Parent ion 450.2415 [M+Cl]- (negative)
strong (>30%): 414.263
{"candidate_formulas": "C25H37NO4 (-0.4 ppm), C17H39ClFN5O3 (-1.1 ppm), C20H37F4NO3 (+2.7 ppm), C15H39Cl2N9 (+3.7 ppm), C16H36F3N7S (+3.9 ppm); 18 CHNOPSFCl formulas within 5 ppm", "formula": "C25H37NO4", "fragments": "414.263 C25H36NO4-", "class": "Benzyl alcohols", "smiles": "OCc1cc(C(O)CNCCCCCCOCCCCc2ccccc2)ccc1O", "name": "salmeterol", "instrument": "Orbitrap ID-X", "collision_energy": "15% (normalized)"}
